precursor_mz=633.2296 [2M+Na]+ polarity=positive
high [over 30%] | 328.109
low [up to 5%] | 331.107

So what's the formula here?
C15H19N3O2S
Report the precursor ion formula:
C30H38N6NaO4S2+
Instrument:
Bruker timsTOF Pro 2
CE:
stepped 20/40 eV
Collision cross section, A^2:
263.2
